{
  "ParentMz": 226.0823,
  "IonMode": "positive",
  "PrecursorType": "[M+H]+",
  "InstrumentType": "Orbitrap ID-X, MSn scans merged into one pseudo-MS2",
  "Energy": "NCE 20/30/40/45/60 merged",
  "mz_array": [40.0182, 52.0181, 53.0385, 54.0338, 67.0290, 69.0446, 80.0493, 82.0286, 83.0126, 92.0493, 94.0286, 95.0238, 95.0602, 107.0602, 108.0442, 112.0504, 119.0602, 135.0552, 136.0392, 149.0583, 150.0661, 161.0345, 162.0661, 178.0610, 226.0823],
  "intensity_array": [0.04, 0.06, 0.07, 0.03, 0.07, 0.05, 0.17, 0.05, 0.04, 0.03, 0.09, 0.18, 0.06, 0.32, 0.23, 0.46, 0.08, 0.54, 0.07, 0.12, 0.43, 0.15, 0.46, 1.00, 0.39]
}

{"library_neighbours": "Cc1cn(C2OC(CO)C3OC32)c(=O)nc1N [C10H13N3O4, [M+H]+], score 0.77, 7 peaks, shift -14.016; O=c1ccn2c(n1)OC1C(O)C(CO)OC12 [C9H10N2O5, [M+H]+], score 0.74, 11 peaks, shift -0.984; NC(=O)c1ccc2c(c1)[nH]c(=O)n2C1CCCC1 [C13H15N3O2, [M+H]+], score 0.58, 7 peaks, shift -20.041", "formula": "C9H11N3O4", "precursor_ion": "C9H12N3O4+", "smiles": "N=c1ccn2c(n1)OC1C(O)C(CO)OC12"}
